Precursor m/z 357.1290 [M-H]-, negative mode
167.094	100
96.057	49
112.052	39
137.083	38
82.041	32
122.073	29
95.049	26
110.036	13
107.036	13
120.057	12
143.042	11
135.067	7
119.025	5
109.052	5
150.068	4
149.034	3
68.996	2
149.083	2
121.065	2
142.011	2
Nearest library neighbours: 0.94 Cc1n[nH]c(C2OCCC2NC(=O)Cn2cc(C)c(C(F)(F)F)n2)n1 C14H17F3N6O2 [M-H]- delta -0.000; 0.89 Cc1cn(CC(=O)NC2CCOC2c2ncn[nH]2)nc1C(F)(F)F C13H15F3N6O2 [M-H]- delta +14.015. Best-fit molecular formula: C14H17F3N6O2. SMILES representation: C1(NC(=O)Cn2nc(C(F)(F)F)cc2C)CCOC1c1nc(C)n[nH]1. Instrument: Bruker timsTOF Pro 2. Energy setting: 60 eV. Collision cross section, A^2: 177.9.
